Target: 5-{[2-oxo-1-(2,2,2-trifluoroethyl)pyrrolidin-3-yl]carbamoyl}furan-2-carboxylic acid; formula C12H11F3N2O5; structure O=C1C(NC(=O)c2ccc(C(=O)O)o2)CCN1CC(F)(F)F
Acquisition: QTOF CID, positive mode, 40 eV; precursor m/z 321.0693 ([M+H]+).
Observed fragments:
abundant: m/z 139.004 166.048 [C6H7F3NO+] 146.042
less abundant: m/z 138.053 [C5H7F3N+] 112.038 [C3H5F3N+] 138.019 110.022 [C3H3F3N+] 95.014 96.045 164.034 [C8H6NO3+]
low abundance: m/z 92.031 [C3H4F2N+] 118.047 [C5H6F2N+] 91.036 [C4H5F2+]
Ion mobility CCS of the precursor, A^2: 167.3
